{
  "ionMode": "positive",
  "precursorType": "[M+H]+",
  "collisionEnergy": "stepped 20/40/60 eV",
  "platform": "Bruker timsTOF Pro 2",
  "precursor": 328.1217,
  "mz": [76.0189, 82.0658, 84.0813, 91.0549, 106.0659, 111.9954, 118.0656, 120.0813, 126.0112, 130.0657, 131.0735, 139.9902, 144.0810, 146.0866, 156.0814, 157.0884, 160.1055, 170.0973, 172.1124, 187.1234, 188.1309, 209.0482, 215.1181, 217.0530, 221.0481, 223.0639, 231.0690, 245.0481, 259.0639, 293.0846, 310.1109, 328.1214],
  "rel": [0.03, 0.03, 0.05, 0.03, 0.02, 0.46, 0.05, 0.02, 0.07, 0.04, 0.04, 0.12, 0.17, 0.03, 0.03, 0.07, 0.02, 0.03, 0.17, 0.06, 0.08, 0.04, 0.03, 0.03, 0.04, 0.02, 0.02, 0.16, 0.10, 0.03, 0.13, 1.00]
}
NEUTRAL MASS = 327.1138
PRECURSOR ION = C18H19ClN3O+
FRAGMENTS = 172.1124 C12H14N+; 144.0810 C10H10N+; 111.9954 C5H3ClN+
FORMULA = C18H18ClN3O
RDBE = 11
GROUPS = amide; tertiary amine; benzene ring; pyridine; pyrrolidine; aryl chloride
SMILES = O=C(c1ccc(Cl)cn1)N1CC2CCCN2Cc2ccccc21
